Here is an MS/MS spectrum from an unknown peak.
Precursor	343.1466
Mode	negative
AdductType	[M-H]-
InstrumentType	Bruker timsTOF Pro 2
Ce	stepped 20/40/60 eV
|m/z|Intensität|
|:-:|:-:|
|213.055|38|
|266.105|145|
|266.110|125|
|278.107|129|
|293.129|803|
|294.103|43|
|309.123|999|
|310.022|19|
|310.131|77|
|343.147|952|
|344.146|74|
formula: C19H21FN2O3
smiles: COc1cc(OC)cc(C(=O)Nc2c(F)cccc2N2CCCC2)c1
